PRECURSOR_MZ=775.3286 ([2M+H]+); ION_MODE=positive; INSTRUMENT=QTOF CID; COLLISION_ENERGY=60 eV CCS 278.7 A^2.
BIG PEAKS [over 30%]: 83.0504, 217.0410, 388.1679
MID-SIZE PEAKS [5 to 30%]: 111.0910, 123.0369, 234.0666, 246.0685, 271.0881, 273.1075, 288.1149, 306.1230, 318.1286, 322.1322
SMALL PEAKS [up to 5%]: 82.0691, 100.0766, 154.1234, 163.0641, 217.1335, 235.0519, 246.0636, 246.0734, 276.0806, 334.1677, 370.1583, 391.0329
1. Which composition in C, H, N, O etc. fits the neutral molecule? C20H22FN3O4
2. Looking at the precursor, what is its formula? C40H45F2N6O8+
3. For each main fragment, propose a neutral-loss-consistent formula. 306.1230 C18H16N3O2+; 217.0410 C11H6FN2O2+; 154.1234 C9H16NO+; 100.0766 C5H10NO+; 83.0504 C5H7O+
4. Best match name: 6-{7-ethyl-2,6-dioxa-9-azaspiro[4.5]decane-9-carbonyl}-2-(4-fluorophenyl)-2,3-dihydropyridazin-3-one
5. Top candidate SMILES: c1(-n2nc(C(=O)N3CC(CC)OC4(CCOC4)C3)ccc2=O)ccc(F)cc1
